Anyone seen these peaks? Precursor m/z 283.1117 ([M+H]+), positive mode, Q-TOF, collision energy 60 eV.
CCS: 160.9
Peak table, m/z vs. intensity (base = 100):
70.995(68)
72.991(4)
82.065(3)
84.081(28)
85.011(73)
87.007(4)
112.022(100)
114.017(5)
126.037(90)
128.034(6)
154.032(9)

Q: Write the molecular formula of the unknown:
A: C13H18N2O3S
Q: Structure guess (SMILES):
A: Cc1nc(CCC(=O)N2CCCC2(C)C(=O)O)cs1
Q: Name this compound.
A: 2-methyl-1-[3-(2-methyl-1,3-thiazol-4-yl)propanoyl]pyrrolidine-2-carboxylic acid
